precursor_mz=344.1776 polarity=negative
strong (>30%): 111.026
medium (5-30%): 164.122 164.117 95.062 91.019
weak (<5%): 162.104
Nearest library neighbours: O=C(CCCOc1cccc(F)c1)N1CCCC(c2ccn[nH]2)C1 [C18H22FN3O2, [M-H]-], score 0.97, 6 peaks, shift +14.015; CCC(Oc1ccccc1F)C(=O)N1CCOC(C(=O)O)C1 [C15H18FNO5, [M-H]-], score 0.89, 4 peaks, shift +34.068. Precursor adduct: [M-H]-. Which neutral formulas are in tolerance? C19H24FN3O2 (-1.1 ppm), C10H27N5O8 (-3.1 ppm), C11H29ClFN7S (-8.4 ppm); 37 CHNOPSFCl formulas within 10 ppm. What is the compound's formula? C19H24FN3O2. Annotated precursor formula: C19H23FN3O2-. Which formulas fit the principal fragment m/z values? 111.026 C6H4FO-; 95.062 C5H7N2-; 91.019 C6H3O-. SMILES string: C(=O)(CCCOc1cccc(F)c1)N1CCCC(c2cc(C)[nH]n2)C1. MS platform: Bruker timsTOF Pro 2. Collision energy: 60 eV. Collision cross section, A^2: 182.7.
